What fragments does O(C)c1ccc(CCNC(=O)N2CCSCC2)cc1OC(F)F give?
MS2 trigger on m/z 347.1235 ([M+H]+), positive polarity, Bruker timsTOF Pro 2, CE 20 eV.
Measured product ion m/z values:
strong (>30%): 104.053 [C4H10NS+] 134.044
medium (5-30%): 102.038 [C4H8NS+] 307.112 [C15H19N2O3S+]
weak (<5%): 76.022 [C2H6NS+] 130.033 [C5H8NOS+] 347.124 [C15H21F2N2O3S+]
